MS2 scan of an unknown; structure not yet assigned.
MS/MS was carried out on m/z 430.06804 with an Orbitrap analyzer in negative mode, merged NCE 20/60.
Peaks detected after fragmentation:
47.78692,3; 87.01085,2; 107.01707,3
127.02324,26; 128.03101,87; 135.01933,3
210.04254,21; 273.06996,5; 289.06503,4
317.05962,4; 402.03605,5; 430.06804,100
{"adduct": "[M-H]-", "precursor_ion": "C20H14F2N3O4S-", "formula": "C20H15F2N3O4S", "groups": "lactam, aniline nitrogen, sulfonamide, benzene ring, pyridine, aryl fluoride", "smiles": "CCN1C(=O)c2cc(S(=O)(=O)Nc3cc(F)ccc3F)ccc2Oc2cccnc21"}
